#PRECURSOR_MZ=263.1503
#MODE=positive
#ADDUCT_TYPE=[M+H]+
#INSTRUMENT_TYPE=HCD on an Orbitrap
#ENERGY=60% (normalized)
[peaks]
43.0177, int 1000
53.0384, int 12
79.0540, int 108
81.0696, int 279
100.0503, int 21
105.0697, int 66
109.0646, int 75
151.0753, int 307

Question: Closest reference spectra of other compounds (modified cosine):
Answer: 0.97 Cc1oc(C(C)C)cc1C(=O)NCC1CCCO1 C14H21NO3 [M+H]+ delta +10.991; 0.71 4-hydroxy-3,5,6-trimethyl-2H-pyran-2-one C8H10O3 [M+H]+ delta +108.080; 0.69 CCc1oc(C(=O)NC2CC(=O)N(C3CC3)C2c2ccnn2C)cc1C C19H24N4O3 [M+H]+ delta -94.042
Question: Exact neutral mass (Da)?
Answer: 262.1430
Question: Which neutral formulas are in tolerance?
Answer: C13H18N4O2 (+0.2 ppm), C13H26OS2 (+2.0 ppm), C8H19ClN8 (+3.4 ppm), C10H19FN4O3 (-4.2 ppm)
Question: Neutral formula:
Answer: C13H18N4O2
Question: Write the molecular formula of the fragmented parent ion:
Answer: C13H19N4O2+
Question: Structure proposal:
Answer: Cc1oc(C(C)C)cc1C(=O)N(C)Cc1ncn[nH]1
